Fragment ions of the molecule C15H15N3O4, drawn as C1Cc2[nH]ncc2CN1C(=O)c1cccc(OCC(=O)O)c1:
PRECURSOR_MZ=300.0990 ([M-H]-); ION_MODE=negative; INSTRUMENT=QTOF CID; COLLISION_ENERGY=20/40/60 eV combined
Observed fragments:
93.0463 (10, C5H5N2-), 136.0411 (27, C7H6NO2-), 146.0255 (3, C8H4NO2-), 147.0318 (3, C8H5NO2-), 148.0403 (10, C8H6NO2-), 242.0941 (100, C13H12N3O2-), 256.1091 (2, C14H14N3O2-), 300.0995 (22, C15H14N3O4-)
Ion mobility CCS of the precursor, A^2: 165.1
